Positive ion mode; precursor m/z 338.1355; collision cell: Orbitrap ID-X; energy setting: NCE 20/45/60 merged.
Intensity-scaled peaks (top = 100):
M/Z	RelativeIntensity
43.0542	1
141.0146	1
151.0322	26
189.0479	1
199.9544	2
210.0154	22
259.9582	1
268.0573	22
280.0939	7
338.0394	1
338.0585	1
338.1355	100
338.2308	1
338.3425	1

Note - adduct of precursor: [M+H]+. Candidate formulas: C16H23N3OS2 (-0.1 ppm), C10H20ClF4N5O (-3.0 ppm), C11H23F4N3S2 (+3.8 ppm), C13H16FN7O3 (-4.9 ppm); 30 CHNOPSFCl formulas within 5 ppm. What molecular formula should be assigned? C16H23N3OS2. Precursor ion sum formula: C16H24N3OS2+. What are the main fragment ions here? 280.0939 C13H18N3S2+, 268.0573 C11H14N3OS2+, 210.0154 C8H8N3S2+. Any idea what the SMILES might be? CC(C)CCSc1nc(N)c2c3c(sc2n1)COC(C)(C)C3.
